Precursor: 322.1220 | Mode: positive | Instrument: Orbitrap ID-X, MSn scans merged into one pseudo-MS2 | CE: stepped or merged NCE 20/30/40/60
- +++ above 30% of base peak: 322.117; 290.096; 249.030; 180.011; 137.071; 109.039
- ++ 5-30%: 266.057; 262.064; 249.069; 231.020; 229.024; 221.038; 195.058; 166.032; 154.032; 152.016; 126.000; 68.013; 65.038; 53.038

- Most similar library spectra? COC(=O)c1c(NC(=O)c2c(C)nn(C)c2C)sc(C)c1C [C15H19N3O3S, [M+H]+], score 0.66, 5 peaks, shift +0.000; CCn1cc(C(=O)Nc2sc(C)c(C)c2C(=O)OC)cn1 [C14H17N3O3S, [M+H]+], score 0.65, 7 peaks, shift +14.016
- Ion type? [M+H]+
- Neutral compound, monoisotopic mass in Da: 321.1147
- Formulas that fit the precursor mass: C15H19N3O3S (0.0 ppm), C14H21ClFNO4 (+1.3 ppm), C15H16F5NO (-1.5 ppm), C10H19F4N3O2S (+4.1 ppm), C10H14F3N7O2 (-4.3 ppm); 26 CHNOPSFCl formulas within 5 ppm
- Molecular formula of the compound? C15H19N3O3S
- Which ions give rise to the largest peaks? 290.096 C14H16N3O2S+, 180.011 C8H6NO2S+, 109.039 C5H5N2O+
- SMILES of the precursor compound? CCn1cc(C(=O)Nc2sc(C)c(C)c2C(=O)OC)c(C)n1
- Name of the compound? methyl 2-{[(1-ethyl-3-methyl-1H-pyrazol-4-yl)carbonyl]amino}-4,5-dimethyl-3-thiophenecarboxylate
